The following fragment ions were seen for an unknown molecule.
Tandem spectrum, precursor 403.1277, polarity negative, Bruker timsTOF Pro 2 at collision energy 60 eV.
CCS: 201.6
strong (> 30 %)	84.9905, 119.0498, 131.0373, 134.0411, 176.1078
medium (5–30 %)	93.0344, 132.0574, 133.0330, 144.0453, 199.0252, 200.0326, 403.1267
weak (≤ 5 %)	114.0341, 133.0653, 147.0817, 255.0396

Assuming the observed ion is [M-H]-, M is 403.1277 + 1.0073 = 404.1350 Da.
Q: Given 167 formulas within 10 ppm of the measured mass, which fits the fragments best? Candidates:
C12H21F4N6O3P +0.2 ppm, 97%
C21H19F3N2O3 +0.5 ppm, 100%
C14H19F3N8OS -1.2 ppm, 99%
C16H22F6N2OS -1.8 ppm, 97%
The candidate C21H19F3N2O3 wins on explained fragment intensity; error +0.5 ppm, RDBE 12.
Subformula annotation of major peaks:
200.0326 C9H5F3NO-, loss of C12H13NO2
199.0252 C9H4F3NO-, loss of C12H14NO2
176.1078 C11H14NO-, loss of C10H4F3NO2
132.0574 C9H8O-, loss of C12H10F3N2O2
131.0373 C8H5NO-, loss of C13H13F3NO2
119.0498 C8H7O-, loss of C13H11F3N2O2
84.9905 CF3O-, loss of C20H18N2O2
Fragment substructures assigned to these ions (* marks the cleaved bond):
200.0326 *c1cc2ccc(OC(F)(F)F)cc2[nH]1
199.0252 *c1cc2ccc(OC(F)(F)F)cc2[nH]1
176.1078 *N1CCC(c2ccc(O)cc2)CC1
131.0373 *Oc1ccc2cc(*)[nH]c2c1
The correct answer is 4-{1-[6-(trifluoromethoxy)-1H-indole-2-carbonyl]piperidin-4-yl}phenol, C21H19F3N2O3, SMILES C1CN(C(=O)c2cc3ccc(OC(F)(F)F)cc3[nH]2)CCC1c1ccc(O)cc1.
